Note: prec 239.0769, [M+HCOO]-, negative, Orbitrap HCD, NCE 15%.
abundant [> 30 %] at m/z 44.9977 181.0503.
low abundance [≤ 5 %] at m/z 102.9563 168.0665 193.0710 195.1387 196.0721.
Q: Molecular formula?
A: C7H14O6
